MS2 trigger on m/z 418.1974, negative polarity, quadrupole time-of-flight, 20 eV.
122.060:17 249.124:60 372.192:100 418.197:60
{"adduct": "[M+HCOO]-", "formula": "C20H27N3O4", "smiles": "CC(C)(CNC(=O)NC1CC(=O)N(C2CC2)C1)c1ccc2c(c1)OCCO2"}
